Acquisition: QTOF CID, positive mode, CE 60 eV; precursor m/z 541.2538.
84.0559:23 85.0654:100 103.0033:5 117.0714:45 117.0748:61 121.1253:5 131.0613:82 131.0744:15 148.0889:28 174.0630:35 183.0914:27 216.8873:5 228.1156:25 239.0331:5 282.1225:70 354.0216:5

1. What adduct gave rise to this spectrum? [2M+Na]+
2. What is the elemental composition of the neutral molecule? C14H17N3O2
3. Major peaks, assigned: 282.1225 C14H17N3NaO2+; 228.1156 C13H14N3O+; 148.0889 C8H10N3+; 85.0654 C5H9O+
4. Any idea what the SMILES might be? CCc1cccnc1-c1noc(C(OC)C2CC2)n1
